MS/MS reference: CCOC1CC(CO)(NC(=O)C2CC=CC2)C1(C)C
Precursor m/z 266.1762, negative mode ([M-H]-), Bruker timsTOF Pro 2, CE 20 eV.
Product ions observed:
110.0614   5 "C6H8NO-" | 111.0451   4 "C6H7O2-" | 126.0920   11 "C7H12NO-" | 134.0619   2 "C8H8NO-" | 151.0639   63 "C8H9NO2-" | 190.1235   4 "C12H16NO-" | 220.1336   23 "C13H18NO2-" | 266.1758   100 "C15H24NO3-"
